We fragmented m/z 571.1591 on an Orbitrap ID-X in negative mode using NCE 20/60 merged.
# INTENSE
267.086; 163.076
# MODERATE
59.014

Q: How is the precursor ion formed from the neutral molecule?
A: [M+Cl]-
Q: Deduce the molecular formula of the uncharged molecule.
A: C26H32O12
Q: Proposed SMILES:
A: CC(=O)OC(C)C(O)(Cc1ccc(O)cc1)C(=O)OCc1ccc(OC2OC(CO)C(O)C(O)C2O)cc1
